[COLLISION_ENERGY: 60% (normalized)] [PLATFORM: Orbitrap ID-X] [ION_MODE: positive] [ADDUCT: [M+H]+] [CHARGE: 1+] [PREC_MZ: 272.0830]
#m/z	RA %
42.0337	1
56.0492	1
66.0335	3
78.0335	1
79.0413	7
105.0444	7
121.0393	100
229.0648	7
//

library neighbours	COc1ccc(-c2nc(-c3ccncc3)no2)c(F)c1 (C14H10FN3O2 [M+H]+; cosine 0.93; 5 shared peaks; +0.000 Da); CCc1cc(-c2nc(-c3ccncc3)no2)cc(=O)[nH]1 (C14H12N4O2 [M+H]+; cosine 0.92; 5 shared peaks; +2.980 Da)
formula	C14H10FN3O2
fragments	79.0413 C5H5N+
smiles	COc1cccc(-c2nc(-c3ccncc3)no2)c1F
